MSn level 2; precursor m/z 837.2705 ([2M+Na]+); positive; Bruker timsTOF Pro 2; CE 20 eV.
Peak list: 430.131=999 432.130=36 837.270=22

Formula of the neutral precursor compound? C20H25NO6S. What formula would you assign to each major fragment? 430.131 C20H25NNaO6S+.
